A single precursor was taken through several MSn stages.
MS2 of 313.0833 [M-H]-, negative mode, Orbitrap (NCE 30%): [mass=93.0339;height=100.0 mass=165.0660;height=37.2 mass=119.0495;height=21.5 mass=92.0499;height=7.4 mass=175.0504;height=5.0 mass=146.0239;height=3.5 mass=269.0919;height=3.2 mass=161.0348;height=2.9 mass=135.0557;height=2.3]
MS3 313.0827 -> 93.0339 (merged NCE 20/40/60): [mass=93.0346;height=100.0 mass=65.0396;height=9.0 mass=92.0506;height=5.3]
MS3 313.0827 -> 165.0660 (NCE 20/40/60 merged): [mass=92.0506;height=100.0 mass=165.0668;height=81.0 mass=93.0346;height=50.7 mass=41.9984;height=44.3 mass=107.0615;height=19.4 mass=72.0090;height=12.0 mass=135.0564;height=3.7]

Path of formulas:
C16H13N2O5- -(C10H8N2O4)-> C6H5O-
C16H13N2O5- -(C8H4O3)-> C8H9N2O2-
Neutral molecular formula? C16H14N2O5. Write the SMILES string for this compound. O=C(COc1ccccc1)NNC(=O)c1ccccc1C(=O)O.
